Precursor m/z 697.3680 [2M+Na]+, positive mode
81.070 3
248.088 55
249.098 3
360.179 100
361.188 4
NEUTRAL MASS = 337.1889
FORMULA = C18H27NO5
SMILES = COC1CCCC(OC(=O)C(C)N2C(=O)C3CCCCC3C2=O)C1
INSTRUMENT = Bruker timsTOF Pro 2
COLLISION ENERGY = 60 eV
CCS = 257.7
